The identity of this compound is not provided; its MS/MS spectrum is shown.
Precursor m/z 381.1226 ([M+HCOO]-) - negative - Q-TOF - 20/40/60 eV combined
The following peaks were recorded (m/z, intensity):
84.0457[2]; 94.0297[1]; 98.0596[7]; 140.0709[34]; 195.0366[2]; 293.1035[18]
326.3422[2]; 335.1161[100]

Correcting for [M+HCOO]-, the parent compound comes out at 381.1226 - 44.9982 = 336.1244 Da.
Elemental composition C17H21ClN2O3 (+1.0 ppm, RDBE 8), picked from 65 formulas within 10 ppm.
Main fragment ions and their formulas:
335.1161 C17H20ClN2O3-, loss of formic acid from the adduct (CH2O2)
293.1035 C15H18ClN2O2-, loss of C3H4O3
140.0709 C7H10NO2-, loss of C11H12ClNO3
98.0596 C5H8NO-, loss of C13H14ClNO4
Candidate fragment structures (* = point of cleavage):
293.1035 *N1CCCC(O)(C(=O)N2CCc3cc(Cl)ccc3C2)C1
140.0709 *C1(O)CCCN(C(C)=O)C1
Result: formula C17H21ClN2O3, SMILES CC(=O)N1CCCC(O)(C(=O)N2CCc3cc(Cl)ccc3C2)C1
A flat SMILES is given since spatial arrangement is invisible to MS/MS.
